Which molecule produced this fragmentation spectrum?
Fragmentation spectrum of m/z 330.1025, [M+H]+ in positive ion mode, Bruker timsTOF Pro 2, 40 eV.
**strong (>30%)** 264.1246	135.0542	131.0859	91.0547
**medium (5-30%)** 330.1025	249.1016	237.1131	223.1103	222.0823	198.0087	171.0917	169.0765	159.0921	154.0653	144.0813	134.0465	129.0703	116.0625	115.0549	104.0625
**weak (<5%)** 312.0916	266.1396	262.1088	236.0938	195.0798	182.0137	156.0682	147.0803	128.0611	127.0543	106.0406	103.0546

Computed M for [M+H]+: 330.1025 - 1.0073 = 329.0952
Q: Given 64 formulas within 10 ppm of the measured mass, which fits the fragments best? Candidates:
C12H16FN5O3S -1.7 ppm, 100%
C15H15N5O2S +1.8 ppm, 100%
C13H20N3O3PS -3.3 ppm, 100%
Result: C15H15N5O2S (+1.8 ppm, RDBE 11). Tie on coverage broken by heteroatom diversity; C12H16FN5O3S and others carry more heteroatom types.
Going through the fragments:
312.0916 C15H14N5OS+, loss of water (H2O)
198.0087 C5H4N5O2S+, loss of C10H12
134.0465 C5H4N5+, loss of C10H12O2S
131.0859 C10H11+, loss of C5H5N5O2S
129.0703 C10H9+, loss of C5H7N5O2S
116.0625 C9H8+, loss of C6H8N5O2S
115.0549 C9H7+, loss of C6H9N5O2S
104.0625 C8H8+, loss of C7H8N5O2S
91.0547 C7H7+, loss of C8H9N5O2S; benzyl/tropylium
Note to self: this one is O=S(=O)(Nc1nc2cnccn2n1)c1ccc2c(c1)CCCC2, C15H15N5O2S.
Isomers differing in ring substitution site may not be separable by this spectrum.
